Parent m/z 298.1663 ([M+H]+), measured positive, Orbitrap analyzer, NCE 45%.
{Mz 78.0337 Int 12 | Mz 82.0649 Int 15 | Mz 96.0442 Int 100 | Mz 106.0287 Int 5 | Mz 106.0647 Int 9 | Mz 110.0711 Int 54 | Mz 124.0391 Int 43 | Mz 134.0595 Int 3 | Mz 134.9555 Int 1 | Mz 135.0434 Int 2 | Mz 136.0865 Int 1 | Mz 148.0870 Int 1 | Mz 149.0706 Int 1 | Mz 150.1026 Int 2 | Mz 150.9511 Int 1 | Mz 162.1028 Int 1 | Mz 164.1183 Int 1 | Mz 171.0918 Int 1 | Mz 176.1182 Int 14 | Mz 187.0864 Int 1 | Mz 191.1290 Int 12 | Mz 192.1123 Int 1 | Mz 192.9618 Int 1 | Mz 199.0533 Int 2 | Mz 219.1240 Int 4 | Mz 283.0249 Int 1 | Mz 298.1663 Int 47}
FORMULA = C16H19N5O
FRAGMENTS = 110.0711 C5H8N3+; 96.0442 C5H6NO+; 82.0649 C5H8N+
SMILES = O=C(c1ccccn1)N1CCC(c2nnc3n2CCC3)CC1
